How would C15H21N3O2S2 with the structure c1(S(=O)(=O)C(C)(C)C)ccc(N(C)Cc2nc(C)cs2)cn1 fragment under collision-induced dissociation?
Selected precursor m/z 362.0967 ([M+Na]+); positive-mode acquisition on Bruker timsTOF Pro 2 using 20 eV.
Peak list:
[161.094, 59] [242.072, 1000] [C11H13N3NaS+] [242.077, 132] [243.068, 30] [244.069, 119] [244.074, 46] [306.028, 109] [306.039, 159] [362.099, 207] [C15H21N3NaO2S2+]
